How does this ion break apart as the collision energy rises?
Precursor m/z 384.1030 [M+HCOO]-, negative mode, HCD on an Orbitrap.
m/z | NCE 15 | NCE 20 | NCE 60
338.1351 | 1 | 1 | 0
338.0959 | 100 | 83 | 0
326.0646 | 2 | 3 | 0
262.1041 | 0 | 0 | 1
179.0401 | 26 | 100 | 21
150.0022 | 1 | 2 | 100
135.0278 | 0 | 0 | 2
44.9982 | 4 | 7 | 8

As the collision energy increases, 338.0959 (C18H16N3O2S-) gives way to 150.0022 (C7H4NOS-) as the dominant ion.
fragments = 338.0959 C18H16N3O2S-, 150.0022 C7H4NOS-
formula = C18H17N3O2S
smiles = c1cc(SCc2nnc(-c3ccccc3)o2)ccc1NC(=O)CC
name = N-(4-{[(5-PHENYL-1,3,4-OXADIAZOL-2-YL)METHYL]SULFANYL}PHENYL)PROPANAMIDE
